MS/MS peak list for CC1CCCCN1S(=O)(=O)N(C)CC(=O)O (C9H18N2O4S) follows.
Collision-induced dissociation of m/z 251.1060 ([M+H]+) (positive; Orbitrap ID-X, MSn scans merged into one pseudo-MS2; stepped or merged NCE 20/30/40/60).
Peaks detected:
44.0494 [1000] [C2H6N+]
55.0541 [169] [C4H7+]
56.0494 [187] [C3H6N+]
70.0649 [81] [C4H8N+]
84.0805 [258] [C5H10N+]
90.0548 [58] [C3H8NO2+]
98.0963 [805] [C6H12N+]
108.0113 [129] [C2H6NO2S+]
124.0061 [71] [C2H6NO3S+]
162.0582 [227] [C6H12NO2S+]
205.1005 [179] [C8H17N2O2S+]
251.1060 [176] [C9H19N2O4S+]
